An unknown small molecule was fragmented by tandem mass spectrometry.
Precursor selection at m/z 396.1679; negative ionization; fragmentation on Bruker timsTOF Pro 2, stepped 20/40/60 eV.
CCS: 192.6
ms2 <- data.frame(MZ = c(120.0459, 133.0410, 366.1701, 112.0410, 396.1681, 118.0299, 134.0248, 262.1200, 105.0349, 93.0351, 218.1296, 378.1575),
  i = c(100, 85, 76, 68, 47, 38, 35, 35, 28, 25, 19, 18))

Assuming [M-H]-, subtracting the adduct gives 396.1679 + 1.0073 = 397.1752 Da for the neutral.
Formula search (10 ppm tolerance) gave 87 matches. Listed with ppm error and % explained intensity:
C20H23N5O4 +0.4 ppm, 100%
C17H24FN5O5 -2.4 ppm, 100%
C15H24ClN9O2 +2.6 ppm, 100%
C14H24N9O3P +3.0 ppm, 100%
Parsimony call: C20H23N5O4 (+0.4 ppm, RDBE 12) beats C17H24FN5O5, which covers the fragments equally but needs more heteroatom kinds.
Consistent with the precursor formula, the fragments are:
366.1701 C20H22N4O3-, loss of nitric oxide (NO)
133.0410 C7H5N2O-, loss of C13H17N3O3
120.0459 C7H6NO-, loss of C13H16N4O3
118.0299 C7H4NO-, loss of C13H18N4O3
112.0410 C5H6NO2-, loss of C15H16N4O2
Product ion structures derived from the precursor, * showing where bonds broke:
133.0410 *NCc1ccccc1[N+](*)=O
120.0459 *Cc1ccccc1[N+](*)=O
118.0299 *Cc1ccccc1[N+](*)=O
We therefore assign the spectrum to N1(C2CC2)C(=O)CCC(C(=O)NCc2ccccc2[N+](=O)[O-])C1c1ccnn1C, a compound of formula C20H23N5O4.
